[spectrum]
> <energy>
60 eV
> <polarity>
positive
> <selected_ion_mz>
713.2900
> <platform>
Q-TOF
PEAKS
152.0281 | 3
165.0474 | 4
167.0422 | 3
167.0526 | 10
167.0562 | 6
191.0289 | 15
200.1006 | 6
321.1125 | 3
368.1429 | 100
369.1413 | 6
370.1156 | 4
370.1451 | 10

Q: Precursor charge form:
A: [2M+Na]+
Q: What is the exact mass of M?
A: 345.1511
Q: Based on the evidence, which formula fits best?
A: C18H23N3O2S
Q: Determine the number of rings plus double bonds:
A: 9
Q: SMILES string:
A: Cc1cnc(C(C)NC(=O)NC2CCOC(c3ccccc3)C2)s1
